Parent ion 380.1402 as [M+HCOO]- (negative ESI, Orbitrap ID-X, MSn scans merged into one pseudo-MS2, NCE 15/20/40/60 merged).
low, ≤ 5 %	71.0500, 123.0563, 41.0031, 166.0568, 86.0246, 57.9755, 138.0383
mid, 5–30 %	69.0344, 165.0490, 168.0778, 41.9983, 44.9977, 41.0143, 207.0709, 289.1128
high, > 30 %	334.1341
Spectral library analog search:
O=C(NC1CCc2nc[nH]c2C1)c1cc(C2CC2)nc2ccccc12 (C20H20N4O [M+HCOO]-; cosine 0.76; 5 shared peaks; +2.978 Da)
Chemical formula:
C15H21N5O2S
Any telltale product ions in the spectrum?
41.9983 = cyanate
Which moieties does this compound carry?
amide; alcohol; piperidine; imidazole
Elucidated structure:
NC(=O)C1(O)CCN(c2nn3cc(C4CCCC4)nc3s2)CC1
